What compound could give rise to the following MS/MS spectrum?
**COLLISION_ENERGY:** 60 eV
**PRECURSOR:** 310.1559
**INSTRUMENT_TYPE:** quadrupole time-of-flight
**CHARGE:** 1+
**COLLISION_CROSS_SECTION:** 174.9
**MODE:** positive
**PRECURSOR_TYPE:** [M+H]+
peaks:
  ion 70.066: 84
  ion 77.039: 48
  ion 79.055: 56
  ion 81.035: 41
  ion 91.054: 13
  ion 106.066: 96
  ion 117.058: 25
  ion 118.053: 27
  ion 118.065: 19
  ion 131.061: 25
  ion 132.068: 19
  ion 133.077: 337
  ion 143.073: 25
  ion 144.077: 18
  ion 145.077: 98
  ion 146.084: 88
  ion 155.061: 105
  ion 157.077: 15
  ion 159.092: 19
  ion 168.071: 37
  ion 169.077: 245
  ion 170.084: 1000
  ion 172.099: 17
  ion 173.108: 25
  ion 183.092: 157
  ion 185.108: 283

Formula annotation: C18H19N3O2
Structure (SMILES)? Cc1ccc2[nH]c(C3CCCN3C(=O)Cc3ccoc3)nc2c1
